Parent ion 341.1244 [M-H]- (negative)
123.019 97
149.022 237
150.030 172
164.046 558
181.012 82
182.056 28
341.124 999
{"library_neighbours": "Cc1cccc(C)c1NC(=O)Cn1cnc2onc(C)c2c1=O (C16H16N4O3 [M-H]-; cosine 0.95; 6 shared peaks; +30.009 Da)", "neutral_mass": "342.1328", "formula": "C17H18N4O4", "precursor_ion": "C17H17N4O4-", "name": "N-[(4-ETHOXYPHENYL)METHYL]-2-{3-METHYL-4-OXO-4H,5H-[1,2]OXAZOLO[5,4-D]PYRIMIDIN-5-YL}ACETAMIDE", "smiles": "CCOc1ccc(CNC(=O)Cn2cnc3onc(C)c3c2=O)cc1", "instrument": "Orbitrap ID-X", "collision_energy": "NCE 20%"}
